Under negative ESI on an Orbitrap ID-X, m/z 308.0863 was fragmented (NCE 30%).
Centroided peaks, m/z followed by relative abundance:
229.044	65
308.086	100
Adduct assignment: [M-H]-. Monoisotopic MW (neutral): 309.0936. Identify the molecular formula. C17H15N3OS. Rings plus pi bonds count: 12. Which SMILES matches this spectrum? Cc1csc(-c2ccc(CNC(=O)c3cccnc3)cc2)n1. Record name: N-{[4-(4-METHYL-1,3-THIAZOL-2-YL)PHENYL]METHYL}PYRIDINE-3-CARBOXAMIDE.
